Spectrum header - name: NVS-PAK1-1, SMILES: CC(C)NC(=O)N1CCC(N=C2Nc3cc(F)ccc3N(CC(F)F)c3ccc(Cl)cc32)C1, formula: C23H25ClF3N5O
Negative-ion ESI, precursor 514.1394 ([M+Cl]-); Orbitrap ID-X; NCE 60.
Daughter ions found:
393.1095:13; 328.0886:65; 327.0798:4; 245.0278:100
